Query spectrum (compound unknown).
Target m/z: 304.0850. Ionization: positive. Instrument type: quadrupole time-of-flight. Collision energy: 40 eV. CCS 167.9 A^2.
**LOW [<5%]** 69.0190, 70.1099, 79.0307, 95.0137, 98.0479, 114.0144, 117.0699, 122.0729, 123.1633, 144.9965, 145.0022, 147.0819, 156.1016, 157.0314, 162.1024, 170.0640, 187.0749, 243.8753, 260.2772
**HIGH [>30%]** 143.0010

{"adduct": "[M+H-H2O]+", "neutral_mass": "321.0880", "precursor_ion": "C15H15ClN3O2+", "formula": "C15H16ClN3O3", "rdbe": "9", "smiles": "CC(CNC(=O)c1c(Cl)cnn1C)(C(=O)O)c1ccccc1"}
